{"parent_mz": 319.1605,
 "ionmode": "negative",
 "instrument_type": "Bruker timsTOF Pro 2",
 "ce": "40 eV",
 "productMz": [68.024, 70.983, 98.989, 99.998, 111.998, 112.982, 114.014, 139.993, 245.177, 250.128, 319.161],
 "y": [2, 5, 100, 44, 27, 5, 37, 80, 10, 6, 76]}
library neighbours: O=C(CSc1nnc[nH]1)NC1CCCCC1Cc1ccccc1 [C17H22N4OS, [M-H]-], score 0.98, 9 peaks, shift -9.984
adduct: [M-H]-
candidate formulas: C17H30Cl2O (+1.3 ppm), C16H24N4OS (+2.2 ppm), C11H19F3N8 (-2.2 ppm), C15H26ClFN2O2 (+3.4 ppm), C9H21FN10S (+7.0 ppm); 27 CHNOPSFCl formulas within 10 ppm
formula: C16H24N4OS
fragments: 250.128 C14H20NOS-; 139.993 C4H2N3OS-; 114.014 C3H4N3S-; 111.998 C3H2N3S-; 99.998 C2H2N3S-; 98.989 C4H3OS-; 70.983 C2HNS-
smiles: CC(NC(=O)CSc1nnc[nH]1)C12CC3CC(CC(C3)C1)C2
name: N-[1-(adamantan-1-yl)ethyl]-2-(4H-1,2,4-triazol-3-ylsulfanyl)acetamide
